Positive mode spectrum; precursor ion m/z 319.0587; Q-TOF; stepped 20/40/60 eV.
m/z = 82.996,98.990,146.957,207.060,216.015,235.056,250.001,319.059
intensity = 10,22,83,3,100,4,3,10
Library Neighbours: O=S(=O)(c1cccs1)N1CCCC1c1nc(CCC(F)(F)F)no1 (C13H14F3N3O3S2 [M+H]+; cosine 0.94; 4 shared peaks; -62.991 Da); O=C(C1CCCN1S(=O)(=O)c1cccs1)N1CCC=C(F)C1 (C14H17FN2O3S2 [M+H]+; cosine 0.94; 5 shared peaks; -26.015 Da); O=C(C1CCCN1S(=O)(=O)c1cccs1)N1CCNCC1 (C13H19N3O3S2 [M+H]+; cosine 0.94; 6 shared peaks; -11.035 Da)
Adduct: [M+H]+
Formula: C12H15FN2O3S2
Precursor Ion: C12H16FN2O3S2+
Smiles: O=C(C1CCCN1S(=O)(=O)c1cccs1)N1CC(F)C1
